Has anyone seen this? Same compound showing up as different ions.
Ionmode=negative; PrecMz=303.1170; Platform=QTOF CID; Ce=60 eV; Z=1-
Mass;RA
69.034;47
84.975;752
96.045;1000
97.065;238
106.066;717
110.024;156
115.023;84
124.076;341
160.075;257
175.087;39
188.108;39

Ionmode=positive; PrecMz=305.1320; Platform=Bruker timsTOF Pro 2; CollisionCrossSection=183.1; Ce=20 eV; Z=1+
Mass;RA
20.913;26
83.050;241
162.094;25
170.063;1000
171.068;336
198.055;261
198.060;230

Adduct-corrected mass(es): 304.1243 from 303.1170 as [M-H]-, 304.1247 from 305.1320 as [M+H]+.
{"formula": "C16H20N2O2S", "fragments": "from the [M-H]- precursor, 160.075 C10H10NO-, 124.076 C7H10NO-, 106.066 C7H8N-, 96.045 C5H6NO-, 84.975 C3HOS-", "smiles": "Cc1ccccc1NC(=O)C1CSCN1C(=O)C1CCC1"}
